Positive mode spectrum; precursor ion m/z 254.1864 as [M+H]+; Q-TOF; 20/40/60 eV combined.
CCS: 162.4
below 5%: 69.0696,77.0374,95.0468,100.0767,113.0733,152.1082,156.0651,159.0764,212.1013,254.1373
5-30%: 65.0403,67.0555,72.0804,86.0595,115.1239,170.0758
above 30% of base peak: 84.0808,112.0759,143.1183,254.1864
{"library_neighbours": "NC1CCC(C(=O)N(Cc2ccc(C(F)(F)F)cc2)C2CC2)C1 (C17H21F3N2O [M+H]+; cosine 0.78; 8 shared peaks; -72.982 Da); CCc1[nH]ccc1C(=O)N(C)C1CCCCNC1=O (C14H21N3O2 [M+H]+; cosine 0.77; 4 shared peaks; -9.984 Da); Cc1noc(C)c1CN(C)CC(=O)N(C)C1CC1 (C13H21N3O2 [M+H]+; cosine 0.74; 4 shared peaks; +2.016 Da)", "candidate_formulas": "C13H23N3O2 (+0.4 ppm), C8H24ClN7 (+3.8 ppm), C10H24FN3O3 (-4.1 ppm)", "formula": "C13H23N3O2", "groups": "amide, lactam, primary amine, piperazine", "smiles": "CC1(C)C(=O)N(C)CCN1C(=O)C1CCC(N)C1"}
